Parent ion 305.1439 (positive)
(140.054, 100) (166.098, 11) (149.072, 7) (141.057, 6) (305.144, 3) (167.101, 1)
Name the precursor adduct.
[M+H]+
Molecule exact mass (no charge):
304.1358
Identify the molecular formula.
C15H20N4OS
Annotate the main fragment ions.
166.098 C8H12N3O+, 149.072 C8H9N2O+, 140.054 C7H10NS+
Which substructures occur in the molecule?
amide, pyrazole, thiazole
SMILES:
Cc1cnc(C(C)(C)NC(=O)c2cc3n(n2)CCCC3)s1
Instrument:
Bruker timsTOF Pro 2
Energy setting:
20 eV
Collision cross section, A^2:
175.8
